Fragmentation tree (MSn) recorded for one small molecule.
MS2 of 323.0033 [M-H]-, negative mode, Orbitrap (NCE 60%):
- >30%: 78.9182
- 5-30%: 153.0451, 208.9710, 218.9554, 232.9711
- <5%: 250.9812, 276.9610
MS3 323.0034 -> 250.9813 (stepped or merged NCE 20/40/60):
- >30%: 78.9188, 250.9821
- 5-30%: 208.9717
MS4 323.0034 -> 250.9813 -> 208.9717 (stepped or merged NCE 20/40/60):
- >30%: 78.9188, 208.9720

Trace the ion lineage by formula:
C13H12BrN2O3- -(C3H4O2)-> C10H8BrN2O- -(C2H2O)-> C8H6BrN2-
Formula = C13H13BrN2O3
Smiles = c12cc(Br)ccc1[nH]c(C(=O)OCC)c2NC(C)=O
